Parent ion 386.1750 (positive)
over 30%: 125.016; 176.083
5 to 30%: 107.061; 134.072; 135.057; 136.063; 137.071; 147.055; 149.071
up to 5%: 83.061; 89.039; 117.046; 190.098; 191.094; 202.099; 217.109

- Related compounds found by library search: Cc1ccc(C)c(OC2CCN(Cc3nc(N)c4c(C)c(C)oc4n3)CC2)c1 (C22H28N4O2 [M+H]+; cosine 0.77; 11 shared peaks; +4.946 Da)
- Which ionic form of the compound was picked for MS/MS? [M+H]+
- Provide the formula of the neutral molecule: C20H24ClN5O
- Major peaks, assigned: 149.071 C8H9N2O+, 147.055 C8H7N2O+, 125.016 C7H6Cl+
- Going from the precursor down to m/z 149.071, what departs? C12H16ClN3
- SMILES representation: C1CN(Cc2ccc(Cl)cc2)CCN1Cc1nc(N)c2c(C)c(C)oc2n1
- Which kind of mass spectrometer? Bruker timsTOF Pro 2
- Which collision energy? 60 eV
- Collision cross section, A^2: 202.6
